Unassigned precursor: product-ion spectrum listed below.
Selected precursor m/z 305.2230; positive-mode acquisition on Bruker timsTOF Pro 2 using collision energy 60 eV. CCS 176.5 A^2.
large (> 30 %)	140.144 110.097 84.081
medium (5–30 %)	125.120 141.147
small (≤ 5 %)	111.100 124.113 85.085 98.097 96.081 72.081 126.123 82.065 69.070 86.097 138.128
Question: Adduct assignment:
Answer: [M+H]+
Question: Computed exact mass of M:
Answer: 304.2151
Question: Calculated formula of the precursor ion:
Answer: C18H29N2O2+
Question: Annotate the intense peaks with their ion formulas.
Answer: 140.144 C9H18N+; 125.120 C8H15N+; 124.113 C8H14N+; 110.097 C7H12N+; 84.081 C5H10N+
Question: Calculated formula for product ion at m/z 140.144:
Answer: C9H18N+
Question: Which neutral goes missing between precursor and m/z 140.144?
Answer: C9H11NO2
Question: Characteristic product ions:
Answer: 84.081 = tetrahydropyridinium (piperidine type); 72.081 = valine immonium
Question: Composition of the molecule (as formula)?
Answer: C18H28N2O2
Question: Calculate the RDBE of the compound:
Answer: 6
Question: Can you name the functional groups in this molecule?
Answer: amide, alcohol, tertiary amine, benzene ring, piperidine
Question: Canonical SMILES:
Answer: CC(C)C(C(=O)NCc1cccc(CO)c1)N1CCCCC1
